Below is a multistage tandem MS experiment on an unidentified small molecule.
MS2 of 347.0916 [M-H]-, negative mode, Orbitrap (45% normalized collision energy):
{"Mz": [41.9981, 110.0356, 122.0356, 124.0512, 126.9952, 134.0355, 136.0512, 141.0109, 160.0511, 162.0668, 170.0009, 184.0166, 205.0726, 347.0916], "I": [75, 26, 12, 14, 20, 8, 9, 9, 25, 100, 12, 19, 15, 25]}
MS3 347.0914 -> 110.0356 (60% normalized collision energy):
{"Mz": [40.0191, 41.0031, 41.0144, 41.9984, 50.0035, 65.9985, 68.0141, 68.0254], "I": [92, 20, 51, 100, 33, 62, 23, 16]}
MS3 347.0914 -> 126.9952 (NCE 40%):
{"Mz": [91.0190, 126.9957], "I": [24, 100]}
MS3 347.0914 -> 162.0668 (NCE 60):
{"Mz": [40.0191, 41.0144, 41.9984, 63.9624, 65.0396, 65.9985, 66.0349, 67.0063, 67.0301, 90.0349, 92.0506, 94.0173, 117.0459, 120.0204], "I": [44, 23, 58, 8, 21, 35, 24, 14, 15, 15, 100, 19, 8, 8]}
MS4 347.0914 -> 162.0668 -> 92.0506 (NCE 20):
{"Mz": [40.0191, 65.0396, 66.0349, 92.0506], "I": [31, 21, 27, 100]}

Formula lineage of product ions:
C16H16ClN4O3- -(C12H12ClNO2)-> C4H4N3O-
C16H16ClN4O3- -(C10H12N4O2)-> C6H4ClO-
C16H16ClN4O3- -(C8H8ClNO2)-> C8H8N3O-
Formula	C16H17ClN4O3
Smiles	COc1cc(C(=O)NC2CCN(c3cc(=O)[nH]cn3)C2)ccc1Cl
